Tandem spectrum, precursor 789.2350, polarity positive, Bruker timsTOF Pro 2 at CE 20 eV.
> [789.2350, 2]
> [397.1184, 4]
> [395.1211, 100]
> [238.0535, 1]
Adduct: [2M+H]+
Neutral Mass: 394.1133
Formula: C17H22N4O3S2
Smiles: Cc1cc(N2CCCS2(=O)=O)ccc1C(=O)Nc1nnc(C(C)(C)C)s1
